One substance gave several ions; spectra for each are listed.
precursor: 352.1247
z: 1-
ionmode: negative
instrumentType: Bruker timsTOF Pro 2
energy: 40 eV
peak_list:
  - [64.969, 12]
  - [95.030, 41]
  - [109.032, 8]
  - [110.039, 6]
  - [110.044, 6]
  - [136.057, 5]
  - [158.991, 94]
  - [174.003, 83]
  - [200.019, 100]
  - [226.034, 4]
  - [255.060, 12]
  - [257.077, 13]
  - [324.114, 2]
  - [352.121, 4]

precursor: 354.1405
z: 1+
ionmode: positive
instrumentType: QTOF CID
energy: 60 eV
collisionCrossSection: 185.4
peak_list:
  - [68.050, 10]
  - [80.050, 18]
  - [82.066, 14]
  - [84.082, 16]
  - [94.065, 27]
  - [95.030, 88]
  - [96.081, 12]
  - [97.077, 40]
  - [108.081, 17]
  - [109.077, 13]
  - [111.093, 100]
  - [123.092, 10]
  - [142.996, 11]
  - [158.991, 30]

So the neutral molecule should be 353.1320 from 352.1247 as [M-H]-, 353.1332 from 354.1405 as [M+H]+.
- Based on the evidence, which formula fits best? C15H20FN5O2S
- Peak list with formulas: from the [M+H]+ precursor, 158.991 C6H4FO2S+, 111.093 C6H11N2+, 97.077 C5H9N2+, 95.030 C6H4F+, 94.065 C6H8N+
- Name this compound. 4-fluoro-N-{1-[(1-methyl-1H-1,2,3-triazol-4-yl)methyl]piperidin-4-yl}benzene-1-sulfonamide
- SMILES: Cn1cc(CN2CCC(NS(=O)(=O)c3ccc(F)cc3)CC2)nn1
